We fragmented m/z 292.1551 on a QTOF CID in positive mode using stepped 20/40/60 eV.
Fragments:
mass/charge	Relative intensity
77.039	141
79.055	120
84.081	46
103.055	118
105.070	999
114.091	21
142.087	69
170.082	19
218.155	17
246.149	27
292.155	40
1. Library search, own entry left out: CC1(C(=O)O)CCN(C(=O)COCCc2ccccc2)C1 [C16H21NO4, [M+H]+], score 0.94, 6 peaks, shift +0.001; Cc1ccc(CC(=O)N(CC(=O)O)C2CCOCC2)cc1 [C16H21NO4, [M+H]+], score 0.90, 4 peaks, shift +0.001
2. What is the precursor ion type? [M+H]+
3. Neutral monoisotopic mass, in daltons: 291.1471
4. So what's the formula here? C16H21NO4
5. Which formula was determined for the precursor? C16H22NO4+
6. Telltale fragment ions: 84.081 = tetrahydropyridinium (piperidine type), 77.039 = phenyl
7. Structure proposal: O=C(O)C1CCCCN1C(=O)COCCc1ccccc1
